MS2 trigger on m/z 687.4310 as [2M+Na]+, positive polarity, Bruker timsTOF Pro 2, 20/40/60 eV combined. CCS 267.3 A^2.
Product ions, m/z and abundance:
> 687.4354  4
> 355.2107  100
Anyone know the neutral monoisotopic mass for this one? 332.2212. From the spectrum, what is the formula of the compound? C18H28N4O2. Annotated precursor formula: C36H56N8NaO4+. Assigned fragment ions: 355.2107 C18H28N4NaO2+.
